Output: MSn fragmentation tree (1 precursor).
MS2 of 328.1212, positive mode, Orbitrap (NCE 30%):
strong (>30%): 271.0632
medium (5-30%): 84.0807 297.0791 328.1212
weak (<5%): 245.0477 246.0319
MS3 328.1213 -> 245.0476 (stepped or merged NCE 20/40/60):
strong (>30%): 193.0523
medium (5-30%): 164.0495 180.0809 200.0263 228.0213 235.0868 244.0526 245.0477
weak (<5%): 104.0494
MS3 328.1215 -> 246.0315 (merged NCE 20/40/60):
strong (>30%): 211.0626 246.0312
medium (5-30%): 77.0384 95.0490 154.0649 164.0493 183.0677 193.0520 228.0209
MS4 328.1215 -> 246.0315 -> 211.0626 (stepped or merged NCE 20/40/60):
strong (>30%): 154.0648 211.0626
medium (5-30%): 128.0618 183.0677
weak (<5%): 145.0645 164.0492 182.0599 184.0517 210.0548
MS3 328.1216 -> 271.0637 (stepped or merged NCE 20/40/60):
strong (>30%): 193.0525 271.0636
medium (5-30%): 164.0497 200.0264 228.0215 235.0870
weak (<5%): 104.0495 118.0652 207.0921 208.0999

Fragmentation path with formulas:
C18H19ClN3O+ -(C5H9N)-> C13H10ClN2O+
C18H19ClN3O+ -(C3H7N)-> C15H12ClN2O+
Which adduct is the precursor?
[M+H]+
Based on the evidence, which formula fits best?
C18H18ClN3O
Q: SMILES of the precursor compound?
N1(C)CCN(C2=Nc3ccccc3Oc3ccc(Cl)cc32)CC1
Compound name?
loxapine
